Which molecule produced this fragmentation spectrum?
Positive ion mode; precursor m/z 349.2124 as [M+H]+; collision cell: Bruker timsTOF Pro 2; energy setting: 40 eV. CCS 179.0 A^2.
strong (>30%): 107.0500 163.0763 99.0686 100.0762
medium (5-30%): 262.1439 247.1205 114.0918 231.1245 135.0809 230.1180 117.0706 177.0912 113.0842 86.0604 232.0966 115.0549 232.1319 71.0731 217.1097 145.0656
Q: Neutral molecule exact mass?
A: 348.2049
Q: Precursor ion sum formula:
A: C19H29N2O4+
Q: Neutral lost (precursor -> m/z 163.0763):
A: C9H18N2O2
Q: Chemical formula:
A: C19H28N2O4
Q: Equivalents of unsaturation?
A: 7
Q: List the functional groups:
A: amide, methoxy, tertiary amine, benzene ring, morpholine
Q: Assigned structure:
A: CC=Cc1ccc(OCC(=O)N(C)CCN2CCOCC2)c(OC)c1
